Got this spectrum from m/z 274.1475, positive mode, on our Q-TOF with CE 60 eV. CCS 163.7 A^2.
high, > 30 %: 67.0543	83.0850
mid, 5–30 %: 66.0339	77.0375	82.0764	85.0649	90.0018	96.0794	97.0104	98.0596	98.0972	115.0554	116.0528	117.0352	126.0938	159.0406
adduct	[M+H]+
neutral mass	273.1399
precursor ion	C13H24NO3S+
fragments	126.0938 C7H12NO+, 98.0972 C6H12N+, 97.0104 C5H5S+, 90.0018 C2H4NOS+, 85.0649 C5H9O+, 83.0850 C6H11+, 67.0543 C5H7+, 66.0339 C4H4N+
formula	C13H23NO3S
rdbe	3
groups	amide
smiles	CC1OCCC1S(=O)CC(=O)NC1CCCCC1
